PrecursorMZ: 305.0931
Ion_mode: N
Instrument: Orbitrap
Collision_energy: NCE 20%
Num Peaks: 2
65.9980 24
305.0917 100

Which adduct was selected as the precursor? [M-H]-. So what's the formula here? C18H14N2O3. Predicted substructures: amide, phenol, nitrile, benzene ring. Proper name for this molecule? Tyrphostin AG 528. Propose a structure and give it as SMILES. N#CC(=Cc1ccc(O)c(O)c1)C(=O)N1CCc2ccccc21.
